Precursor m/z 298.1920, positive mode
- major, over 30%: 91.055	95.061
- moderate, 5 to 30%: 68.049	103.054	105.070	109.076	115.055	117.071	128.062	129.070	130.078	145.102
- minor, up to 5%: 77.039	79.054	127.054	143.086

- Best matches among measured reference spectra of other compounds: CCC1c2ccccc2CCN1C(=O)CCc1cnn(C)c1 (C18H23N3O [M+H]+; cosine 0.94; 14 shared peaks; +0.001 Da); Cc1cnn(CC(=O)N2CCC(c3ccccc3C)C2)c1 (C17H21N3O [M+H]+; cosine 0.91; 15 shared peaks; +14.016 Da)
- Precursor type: [M+H]+
- Possible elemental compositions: C18H23N3O (+2.1 ppm), C8H24FN9S (-4.1 ppm), C13H29FNO3P (-7.4 ppm); 15 CHNOPSFCl formulas within 10 ppm
- Formula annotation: C18H23N3O
- Looking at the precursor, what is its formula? C18H24N3O+
- Exercise: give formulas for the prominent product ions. 117.071 C9H9+; 115.055 C9H7+; 105.070 C8H9+; 95.061 C5H7N2+; 91.055 C7H7+
- Is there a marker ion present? 91.055 = benzyl/tropylium
- Which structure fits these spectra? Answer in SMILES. Cn1cc(CCC(=O)N2CCc3ccccc3C2(C)C)cn1
- Instrument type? Bruker timsTOF Pro 2
- Energy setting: 60 eV
- CCS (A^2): 181.0
